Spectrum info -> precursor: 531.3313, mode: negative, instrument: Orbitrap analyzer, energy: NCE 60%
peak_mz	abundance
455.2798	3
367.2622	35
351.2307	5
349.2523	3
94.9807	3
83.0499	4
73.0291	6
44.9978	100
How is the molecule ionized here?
[M+HCOO]-
Top-ranked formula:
C30H46O5
Which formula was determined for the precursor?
C31H47O7-
Which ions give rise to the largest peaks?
455.2798 C28H39O5-, 367.2622 C25H35O2-, 351.2307 C24H31O2-, 83.0499 C5H7O-, 73.0291 C3H5O2-
Elucidated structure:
CC(CC(O)C(O)C(C)(C)O)C1=C2C=CC3C4(C)CCC(=O)C(C)(C)C4CCC3(C)C2(C)CC1=O
Structure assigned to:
11-Anhydro-16-oxoalisol A
